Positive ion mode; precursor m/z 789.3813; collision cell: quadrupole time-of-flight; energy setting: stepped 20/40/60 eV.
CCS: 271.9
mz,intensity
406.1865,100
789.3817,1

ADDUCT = [2M+Na]+
FORMULA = C20H25N5O3
